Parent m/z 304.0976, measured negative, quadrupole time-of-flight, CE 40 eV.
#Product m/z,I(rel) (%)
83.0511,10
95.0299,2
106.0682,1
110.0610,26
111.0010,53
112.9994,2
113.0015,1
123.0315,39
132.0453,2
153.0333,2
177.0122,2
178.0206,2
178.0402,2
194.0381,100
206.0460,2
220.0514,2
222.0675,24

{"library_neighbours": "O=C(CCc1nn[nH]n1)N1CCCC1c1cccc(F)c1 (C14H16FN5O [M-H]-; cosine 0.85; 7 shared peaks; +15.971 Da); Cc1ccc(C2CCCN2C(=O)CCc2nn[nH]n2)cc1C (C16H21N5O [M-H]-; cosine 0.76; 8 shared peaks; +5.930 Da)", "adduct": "[M-H]-", "neutral_mass": "305.1043", "formula": "C14H16ClN5O", "precursor_ion": "C14H15ClN5O-", "fragments": "194.0381 C10H9ClNO-; 123.0315 C4H3N4O-; 111.0010 C6H4Cl-; 110.0610 C6H8NO-; 83.0511 C5H7O-", "rdbe": "9", "name": "1-[2-(4-chlorophenyl)pyrrolidin-1-yl]-3-(2H-1,2,3,4-tetrazol-5-yl)propan-1-one", "smiles": "O=C(CCc1nn[nH]n1)N1CCCC1c1ccc(Cl)cc1"}
